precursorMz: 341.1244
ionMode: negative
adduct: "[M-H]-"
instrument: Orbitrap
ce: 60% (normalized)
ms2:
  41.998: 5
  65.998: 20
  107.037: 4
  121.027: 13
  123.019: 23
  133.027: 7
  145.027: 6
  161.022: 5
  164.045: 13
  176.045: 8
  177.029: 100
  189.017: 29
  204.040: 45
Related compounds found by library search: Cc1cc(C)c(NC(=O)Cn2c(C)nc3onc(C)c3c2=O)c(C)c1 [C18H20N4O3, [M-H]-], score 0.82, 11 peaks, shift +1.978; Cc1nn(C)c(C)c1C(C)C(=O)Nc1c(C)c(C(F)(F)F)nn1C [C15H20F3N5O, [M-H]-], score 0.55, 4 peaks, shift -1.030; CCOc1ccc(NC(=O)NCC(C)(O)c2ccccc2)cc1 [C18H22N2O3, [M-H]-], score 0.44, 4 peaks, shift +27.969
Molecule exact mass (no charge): 342.1328
What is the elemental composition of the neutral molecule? C17H18N4O4
Substructure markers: 41.998 = cyanate
SMILES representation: CCOc1ccc(NC(=O)Cn2c(C)nc3onc(C)c3c2=O)cc1
Name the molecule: 2-{3,6-DIMETHYL-4-OXO-4H,5H-[1,2]OXAZOLO[5,4-D]PYRIMIDIN-5-YL}-N-(4-ETHOXYPHENYL)ACETAMIDE
